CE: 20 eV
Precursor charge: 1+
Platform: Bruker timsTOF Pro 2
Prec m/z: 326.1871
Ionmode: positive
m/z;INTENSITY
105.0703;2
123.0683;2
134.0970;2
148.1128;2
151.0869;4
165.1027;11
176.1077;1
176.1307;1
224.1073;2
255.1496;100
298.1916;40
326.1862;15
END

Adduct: [M+H]+
Formula: C19H23N3O2
Groups: lactam, tertiary amine, benzene ring, pyridine
Smiles: Cn1ccc(CN2CCCNC(=O)C2Cc2ccccc2)cc1=O
